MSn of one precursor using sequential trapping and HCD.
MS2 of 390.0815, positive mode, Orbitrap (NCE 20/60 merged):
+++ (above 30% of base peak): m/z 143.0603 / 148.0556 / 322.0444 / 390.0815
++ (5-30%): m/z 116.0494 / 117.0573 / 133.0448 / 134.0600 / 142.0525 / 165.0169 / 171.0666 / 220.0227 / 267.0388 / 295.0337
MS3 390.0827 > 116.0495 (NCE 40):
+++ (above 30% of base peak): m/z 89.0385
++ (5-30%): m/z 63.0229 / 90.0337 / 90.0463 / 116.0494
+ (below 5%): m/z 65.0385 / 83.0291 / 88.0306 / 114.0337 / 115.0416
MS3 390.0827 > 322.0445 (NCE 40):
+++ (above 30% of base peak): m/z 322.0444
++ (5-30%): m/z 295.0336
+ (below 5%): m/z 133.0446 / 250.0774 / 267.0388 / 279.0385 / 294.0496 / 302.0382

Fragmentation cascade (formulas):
C20H13FN5OS+ -(C3H4N2)-> C17H9FN3OS+
Identify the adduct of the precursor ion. [M+H]+. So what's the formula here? C20H12FN5OS. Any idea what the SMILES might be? O=c1[nH]c(-c2ccnc(-n3cccn3)c2)nc2cc(-c3ccc(F)cc3)sc12. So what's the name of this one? 6-(4-fluorophenyl)-2-[2-(1H-pyrazol-1-yl)pyridin-4-yl]-3H,4H-thieno[3,2-d]pyrimidin-4-one.
